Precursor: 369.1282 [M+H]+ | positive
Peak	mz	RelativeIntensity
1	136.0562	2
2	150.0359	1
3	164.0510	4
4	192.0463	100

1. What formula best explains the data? C17H21FN2O4S
2. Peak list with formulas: 192.0463 C10H7FNO2+, 164.0510 C9H7FNO+
3. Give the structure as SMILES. CC(CS(C)(=O)=O)N(C(=O)c1cc2c(cc1F)NC(=O)CC2)C1CC1
4. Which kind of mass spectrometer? Bruker timsTOF Pro 2
5. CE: 40 eV
6. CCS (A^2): 181.4
